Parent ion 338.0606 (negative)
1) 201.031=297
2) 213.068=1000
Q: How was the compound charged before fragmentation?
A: [M-H]-
Q: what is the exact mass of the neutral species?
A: 339.0678
Q: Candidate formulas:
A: C17H13N3O3S (+0.3 ppm), C13H16ClF2NO5 (-1.9 ppm), C19H14ClNO3 (+4.9 ppm); 46 CHNOPSFCl formulas within 5 ppm
Q: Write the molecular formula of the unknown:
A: C17H13N3O3S
Q: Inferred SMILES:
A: CCn1c(=O)c(-c2nc(-c3cccs3)no2)c(O)c2ccccc21
Q: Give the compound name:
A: 1-ETHYL-4-HYDROXY-3-[3-(THIOPHEN-2-YL)-1,2,4-OXADIAZOL-5-YL]-1,2-DIHYDROQUINOLIN-2-ONE
Q: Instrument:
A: Orbitrap ID-X
Q: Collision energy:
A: 45% (normalized)
